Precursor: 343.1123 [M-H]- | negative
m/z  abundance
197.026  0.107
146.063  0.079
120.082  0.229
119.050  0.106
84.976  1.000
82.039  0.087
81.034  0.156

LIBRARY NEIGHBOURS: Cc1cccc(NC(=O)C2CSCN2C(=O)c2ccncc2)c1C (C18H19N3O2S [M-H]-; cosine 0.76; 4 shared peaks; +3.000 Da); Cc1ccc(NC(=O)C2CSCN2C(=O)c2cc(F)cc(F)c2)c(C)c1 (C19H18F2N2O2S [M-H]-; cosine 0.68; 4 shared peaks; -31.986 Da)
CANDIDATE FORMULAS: C12H19F3N2O6 (+0.2 ppm), C18H20N2O3S (+0.3 ppm), C12H20ClF3N4O2 (-9.0 ppm); 78 CHNOPSFCl formulas within 10 ppm
FORMULA: C18H20N2O3S
SMILES: C1(C(=O)Nc2ccc(C)cc2C)CSCN1C(=O)c1occc1C
INSTRUMENT: Bruker timsTOF Pro 2
COLLISION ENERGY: 60 eV
CCS: 191.7
